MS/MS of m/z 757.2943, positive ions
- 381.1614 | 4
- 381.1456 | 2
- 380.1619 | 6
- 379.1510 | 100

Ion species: [2M+H]+
Neutral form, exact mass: 378.1440
Neutral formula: C19H18N6O3
Report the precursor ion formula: C38H37N12O6+
Which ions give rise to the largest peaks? 379.1510 C19H19N6O3+
What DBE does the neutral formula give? 14
Which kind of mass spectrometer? Bruker timsTOF Pro 2
Collision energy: 20 eV
Collision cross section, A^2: 273.6
